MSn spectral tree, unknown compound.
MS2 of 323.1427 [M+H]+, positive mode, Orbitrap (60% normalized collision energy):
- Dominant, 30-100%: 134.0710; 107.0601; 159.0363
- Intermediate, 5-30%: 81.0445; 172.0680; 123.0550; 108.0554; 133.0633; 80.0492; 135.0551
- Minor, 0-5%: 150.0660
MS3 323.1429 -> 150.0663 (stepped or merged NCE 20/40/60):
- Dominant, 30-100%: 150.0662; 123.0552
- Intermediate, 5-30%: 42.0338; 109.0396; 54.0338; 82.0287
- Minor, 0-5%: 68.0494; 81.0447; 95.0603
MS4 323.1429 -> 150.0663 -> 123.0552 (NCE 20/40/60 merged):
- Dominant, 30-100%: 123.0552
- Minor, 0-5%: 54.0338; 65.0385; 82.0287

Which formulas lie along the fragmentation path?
C14H17F2N6O+ -(C7H9F2N3)-> C7H8N3O+ -(CHN)-> C6H7N2O+
1. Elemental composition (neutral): C14H16F2N6O
2. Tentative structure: CN(C(=O)c1cn(C)nc1C(F)F)C1CN(c2cnccn2)C1
